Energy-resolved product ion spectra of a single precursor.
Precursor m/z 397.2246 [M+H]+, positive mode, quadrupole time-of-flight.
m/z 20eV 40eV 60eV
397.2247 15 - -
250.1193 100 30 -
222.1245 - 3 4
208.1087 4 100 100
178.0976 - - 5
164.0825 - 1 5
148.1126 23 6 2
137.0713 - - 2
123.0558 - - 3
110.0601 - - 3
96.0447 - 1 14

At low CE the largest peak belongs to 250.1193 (C12H16N3O3+); by high CE, 208.1087 (C10H14N3O2+) is largest.
1. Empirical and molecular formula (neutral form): C22H28N4O3
2. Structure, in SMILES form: Cc1cccc2c1CCN(C(=O)CCc1c(C)nc(N3CCOCC3)[nH]c1=O)C2
